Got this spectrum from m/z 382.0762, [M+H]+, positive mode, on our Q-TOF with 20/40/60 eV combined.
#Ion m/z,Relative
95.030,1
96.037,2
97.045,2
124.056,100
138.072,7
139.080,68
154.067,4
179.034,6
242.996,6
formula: C17H16FNO6S
smiles: CCN(c1cccc(F)c1)S(=O)(=O)c1cc2c(c(C(=O)O)c1)OCCO2
